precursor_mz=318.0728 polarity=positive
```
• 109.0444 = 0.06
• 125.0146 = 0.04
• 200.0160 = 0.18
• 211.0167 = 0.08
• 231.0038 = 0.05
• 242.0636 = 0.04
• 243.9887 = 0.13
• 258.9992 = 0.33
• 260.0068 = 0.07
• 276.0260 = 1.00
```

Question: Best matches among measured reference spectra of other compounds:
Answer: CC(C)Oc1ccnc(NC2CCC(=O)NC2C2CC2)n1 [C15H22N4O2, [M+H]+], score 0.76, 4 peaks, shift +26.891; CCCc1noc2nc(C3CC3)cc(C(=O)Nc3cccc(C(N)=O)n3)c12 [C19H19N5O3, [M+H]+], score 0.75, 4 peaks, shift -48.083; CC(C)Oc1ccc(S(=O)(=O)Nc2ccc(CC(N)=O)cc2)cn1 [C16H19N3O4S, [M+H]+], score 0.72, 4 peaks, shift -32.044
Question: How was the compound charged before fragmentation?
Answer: [M+H]+
Question: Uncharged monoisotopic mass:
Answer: 317.0657
Question: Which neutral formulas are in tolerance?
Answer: C15H15N3OS2 (-0.4 ppm), C12H16NO7P (-2.9 ppm), C13H16ClNO6 (-3.4 ppm), C9H12ClF4N5O (-3.6 ppm); 32 CHNOPSFCl formulas within 5 ppm
Question: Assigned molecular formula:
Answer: C15H15N3OS2
Question: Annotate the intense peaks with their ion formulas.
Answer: 276.0260 C12H10N3OS2+; 260.0068 C12H8N2OS2+; 258.9992 C12H7N2OS2+; 243.9887 C12H6NOS2+; 231.0038 C11H7N2S2+
Question: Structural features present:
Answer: thioether; benzene ring; thiophene; pyrimidine
Question: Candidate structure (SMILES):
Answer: CC(C)Sc1nc2sc(-c3ccccc3)cc2c(=O)n1N
Question: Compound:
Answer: 3-amino-2-(isopropylsulfanyl)-6-phenylthieno[2,3-d]pyrimidin-4(3H)-one
Question: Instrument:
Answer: Orbitrap ID-X
Question: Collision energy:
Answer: NCE 30%
